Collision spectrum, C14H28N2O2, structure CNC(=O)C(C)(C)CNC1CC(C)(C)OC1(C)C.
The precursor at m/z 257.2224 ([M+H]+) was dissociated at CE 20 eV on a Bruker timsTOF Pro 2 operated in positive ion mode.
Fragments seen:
mass=100.0766, height=6
mass=102.0922, height=2
mass=114.0923, height=3
mass=124.1132, height=3
mass=126.1291, height=5
mass=131.1187, height=5
mass=156.1393, height=7
mass=183.1497, height=16
mass=199.1811, height=5
mass=201.1605, height=100
mass=257.2229, height=36
Collision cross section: 163.7
